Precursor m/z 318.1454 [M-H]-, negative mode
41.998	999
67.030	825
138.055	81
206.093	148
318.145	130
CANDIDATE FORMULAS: C13H25ClF3NO2 (+0.3 ppm), C12H25F3NO3P (+0.8 ppm), C11H22ClN7O2 (+1.0 ppm), C16H21N3O4 (-1.7 ppm), C16H27ClFNS (-3.1 ppm); 16 CHNOPSFCl formulas within 5 ppm
FORMULA: C16H21N3O4
SMILES: COCc1ccc(C(=O)NC2CC(Cn3ccnc3)CC2O)o1
INSTRUMENT: Orbitrap ID-X
COLLISION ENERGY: NCE 30%
